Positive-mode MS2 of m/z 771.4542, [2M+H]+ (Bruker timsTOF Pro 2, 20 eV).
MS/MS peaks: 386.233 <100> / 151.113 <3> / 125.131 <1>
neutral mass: 385.2253
formula: C23H31NO4
fragments: 386.233 C23H32NO4+
name: N-{[4-(1,3-dioxaindan-5-yl)oxan-4-yl]methyl}-2,2-dimethyl-3-(2-methylprop-1-en-1-yl)cyclopropane-1-carboxamide
smiles: CC(C)=CC1C(C(=O)NCC2(c3ccc4c(c3)OCO4)CCOCC2)C1(C)C
